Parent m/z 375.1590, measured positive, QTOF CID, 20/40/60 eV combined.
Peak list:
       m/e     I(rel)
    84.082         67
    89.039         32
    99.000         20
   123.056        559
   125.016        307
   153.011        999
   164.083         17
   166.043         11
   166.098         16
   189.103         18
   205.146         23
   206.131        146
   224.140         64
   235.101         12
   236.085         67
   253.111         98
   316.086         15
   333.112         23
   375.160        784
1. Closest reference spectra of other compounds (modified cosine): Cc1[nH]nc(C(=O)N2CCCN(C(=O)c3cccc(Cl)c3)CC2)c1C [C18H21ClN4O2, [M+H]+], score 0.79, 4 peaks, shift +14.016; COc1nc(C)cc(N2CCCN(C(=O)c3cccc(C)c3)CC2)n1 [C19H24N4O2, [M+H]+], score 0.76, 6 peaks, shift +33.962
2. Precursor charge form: [M+H]+
3. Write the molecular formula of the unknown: C19H23ClN4O2
4. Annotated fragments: 153.011 C8H6ClO+; 125.016 C7H6Cl+; 123.056 C6H7N2O+
5. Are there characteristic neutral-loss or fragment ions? 125.016 = chlorobenzyl
6. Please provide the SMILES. CCc1cc(C(=O)N2CC(NC(=O)c3c(C)cccc3Cl)CC2C)[nH]n1
